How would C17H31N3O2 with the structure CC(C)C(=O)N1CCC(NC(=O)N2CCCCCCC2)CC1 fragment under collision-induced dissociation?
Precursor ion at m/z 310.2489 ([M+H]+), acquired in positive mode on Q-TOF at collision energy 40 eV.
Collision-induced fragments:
84.0811 | 21 C5H10N+
95.0859 | 12 C7H11+
97.0650 | 2 C6H9O+
97.1016 | 17 C7H13+
98.0608 | 7 C5H8NO+
98.0973 | 5 C6H12N+
112.1126 | 42 C7H14N+
114.1283 | 33 C7H16N+
122.0967 | 3 C8H12N+
127.0872 | 24 C6H11N2O+
140.1074 | 100 C8H14NO+
153.1394 | 4 C9H17N2+
197.1290 | 2 C10H17N2O2+
CCS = 174.8
